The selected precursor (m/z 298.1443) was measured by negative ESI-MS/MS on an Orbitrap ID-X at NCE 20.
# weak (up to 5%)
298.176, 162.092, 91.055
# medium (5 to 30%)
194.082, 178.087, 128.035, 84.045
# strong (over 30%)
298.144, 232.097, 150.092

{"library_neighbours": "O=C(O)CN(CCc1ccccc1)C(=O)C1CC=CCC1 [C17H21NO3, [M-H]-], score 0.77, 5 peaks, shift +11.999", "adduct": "[M-H]-", "candidate_formulas": "C12H22N5O2P (+1.6 ppm), C18H21NO3 (-1.9 ppm), C13H21F4NO2 (+2.5 ppm), C11H18FN7O2 (+3.3 ppm), C11H26FN3OS2 (+4.8 ppm); 14 CHNOPSFCl formulas within 5 ppm", "formula": "C18H21NO3", "groups": "carboxylic acid, amide, benzene ring", "smiles": "O=C(O)CN(CCc1ccccc1)C(=O)C1CC2C=CC1C2", "name": "2-(1-{bicyclo[2.2.1]hept-5-en-2-yl}-N-(2-phenylethyl)formamido)acetic acid"}
